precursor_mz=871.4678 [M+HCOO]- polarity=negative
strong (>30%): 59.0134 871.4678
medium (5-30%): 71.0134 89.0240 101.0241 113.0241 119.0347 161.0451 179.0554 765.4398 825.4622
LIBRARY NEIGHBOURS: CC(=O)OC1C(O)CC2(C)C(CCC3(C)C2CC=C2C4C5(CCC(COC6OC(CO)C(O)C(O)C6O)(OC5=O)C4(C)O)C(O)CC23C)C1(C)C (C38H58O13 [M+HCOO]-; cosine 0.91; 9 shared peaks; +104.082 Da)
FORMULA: C43H70O15
FRAGMENTS: 825.4622 C43H69O15-; 119.0347 C4H7O4-; 101.0241 C4H5O3-; 89.0240 C3H5O3-; 59.0134 C2H3O2-
NEUTRAL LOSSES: CH2O2 (formic acid from the adduct) to 825.4622
GROUPS: ester; alcohol; glycoside; steroid-type tetracycle
SMILES: O1C(C(C)(C)O)CCC1(C)C1C(O)CC2(C)C3CC(OC4OC(CO)C(O)C(O)C4O)C4C(C)(C)C(OC5OCC(O)C(O)C5OC(C)=O)CCC45CC35CCC12C
NAME: Astragaloside II
MAIN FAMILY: Fabaceae
INSTRUMENT: Orbitrap ID-X
COLLISION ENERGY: merged NCE 20/30/60
